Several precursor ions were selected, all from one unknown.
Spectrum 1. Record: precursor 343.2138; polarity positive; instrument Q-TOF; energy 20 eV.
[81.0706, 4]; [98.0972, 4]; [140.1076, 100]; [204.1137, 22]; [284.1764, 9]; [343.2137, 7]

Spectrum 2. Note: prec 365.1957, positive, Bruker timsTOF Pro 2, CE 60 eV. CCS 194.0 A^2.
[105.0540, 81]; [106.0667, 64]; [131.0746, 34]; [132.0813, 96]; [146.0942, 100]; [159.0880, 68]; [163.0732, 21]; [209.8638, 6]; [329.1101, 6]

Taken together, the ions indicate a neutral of 342.2065 from 343.2138 as [M+H]+, 342.2065 from 365.1957 as [M+Na]+.
{"formula": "C19H26N4O2", "fragments": "from the [M+Na]+ precursor, 146.0942 C8H13NNa+, 132.0813 C9H10N+, 131.0746 C9H9N+, 106.0667 C7H8N+", "smiles": "CCc1noc(-c2ccc(C)c(NC3CCC(NC(C)=O)CC3)c2)n1"}
